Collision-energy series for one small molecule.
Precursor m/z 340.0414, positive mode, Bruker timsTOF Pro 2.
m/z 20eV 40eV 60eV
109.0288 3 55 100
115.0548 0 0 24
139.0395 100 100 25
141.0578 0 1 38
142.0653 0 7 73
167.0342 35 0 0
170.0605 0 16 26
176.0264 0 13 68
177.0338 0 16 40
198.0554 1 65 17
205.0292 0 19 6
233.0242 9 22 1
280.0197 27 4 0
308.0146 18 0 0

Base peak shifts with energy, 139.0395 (C7H7O3+) first, then 109.0288 (C6H5O2+) at the top of the ramp.
Adduct: [M+H]+
Fragments: 308.0146 C14H11ClNO3S+, 280.0197 C13H11ClNO2S+, 198.0554 C12H8NO2+, 176.0264 C10H7ClN+, 167.0342 C8H7O4+, 139.0395 C7H7O3+, 109.0288 C6H5O2+
Formula: C15H14ClNO4S
Smiles: COC(=O)Cc1occc1C(=O)Nc1ccc(SC)c(Cl)c1
